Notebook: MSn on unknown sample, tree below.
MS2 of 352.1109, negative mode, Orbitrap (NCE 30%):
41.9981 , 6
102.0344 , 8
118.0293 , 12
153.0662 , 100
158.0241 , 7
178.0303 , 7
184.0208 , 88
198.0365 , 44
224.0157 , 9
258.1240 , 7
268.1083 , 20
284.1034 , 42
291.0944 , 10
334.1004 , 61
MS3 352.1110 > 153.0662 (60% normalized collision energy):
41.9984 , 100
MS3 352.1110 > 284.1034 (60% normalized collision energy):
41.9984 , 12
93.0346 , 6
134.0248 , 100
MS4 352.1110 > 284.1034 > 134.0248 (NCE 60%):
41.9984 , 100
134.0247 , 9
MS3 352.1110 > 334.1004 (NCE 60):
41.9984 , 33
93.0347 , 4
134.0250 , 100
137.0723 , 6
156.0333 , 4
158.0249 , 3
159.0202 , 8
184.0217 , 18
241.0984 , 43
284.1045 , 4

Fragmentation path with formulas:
C16H16F2N3O4- -(C9H7F2NO2)-> C7H9N2O2-
C16H16F2N3O4- -(CH2F2O)-> C15H14N3O3- -(C8H10N2O)-> C7H4NO2-
C16H16F2N3O4- -(H2O)-> C16H14F2N3O3-
Question: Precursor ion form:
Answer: [M-H]-
Question: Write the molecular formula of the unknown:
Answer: C16H17F2N3O4
Question: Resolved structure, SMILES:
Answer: c1ccc2c(c1)OC(F)(F)C(=O)N2CC(=O)NC1(C(N)=O)CCCC1
